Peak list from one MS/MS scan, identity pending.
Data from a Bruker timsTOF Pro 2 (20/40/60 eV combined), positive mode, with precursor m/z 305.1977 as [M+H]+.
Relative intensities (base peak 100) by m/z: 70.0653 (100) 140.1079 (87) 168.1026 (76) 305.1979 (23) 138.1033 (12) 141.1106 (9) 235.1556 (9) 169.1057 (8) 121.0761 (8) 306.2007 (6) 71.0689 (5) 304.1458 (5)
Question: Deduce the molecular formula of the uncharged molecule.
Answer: C16H24N4O2
Question: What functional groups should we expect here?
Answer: amide, pyrrolidine, pyrazole
Question: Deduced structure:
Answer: CC(C)C(=O)N1CCCC1C(=O)Nc1cnn2c1CCCC2
